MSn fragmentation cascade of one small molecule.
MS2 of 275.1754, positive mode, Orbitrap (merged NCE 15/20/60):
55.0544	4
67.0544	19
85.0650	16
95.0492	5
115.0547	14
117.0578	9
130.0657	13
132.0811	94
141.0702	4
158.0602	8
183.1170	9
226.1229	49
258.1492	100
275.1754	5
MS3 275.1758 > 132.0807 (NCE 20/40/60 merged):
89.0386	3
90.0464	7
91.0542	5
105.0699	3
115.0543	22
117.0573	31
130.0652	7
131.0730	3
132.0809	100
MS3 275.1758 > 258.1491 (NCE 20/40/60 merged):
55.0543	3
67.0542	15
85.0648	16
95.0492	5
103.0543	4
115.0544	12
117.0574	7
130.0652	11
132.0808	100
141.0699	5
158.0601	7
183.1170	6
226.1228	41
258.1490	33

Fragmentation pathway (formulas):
C16H23N2O2+ -(C7H13NO2)-> C9H10N+
C16H23N2O2+ -(H3N)-> C16H20NO2+
Q: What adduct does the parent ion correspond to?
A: [M+H]+
Q: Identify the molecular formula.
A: C16H22N2O2
Q: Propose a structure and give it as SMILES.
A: COC1(CC(=O)NC2Cc3ccccc3C2N)CCC1
